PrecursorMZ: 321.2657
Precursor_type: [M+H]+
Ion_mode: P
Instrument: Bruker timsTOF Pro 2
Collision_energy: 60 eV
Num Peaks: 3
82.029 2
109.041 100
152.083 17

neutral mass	320.2576
candidate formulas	C15H33FN4O2 (-1.0 ppm), C18H32N4O (+2.5 ppm), C17H36O5 (+6.7 ppm), C11H29FN10 (+7.4 ppm); 7 CHNOPSFCl formulas within 10 ppm
formula	C18H32N4O
name	1-tert-butyl-N-[2-(cycloheptylamino)ethyl]-5-methyl-1H-pyrazole-4-carboxamide
smiles	C1CCCCC(NCCNC(=O)c2cnn(C(C)(C)C)c2C)C1
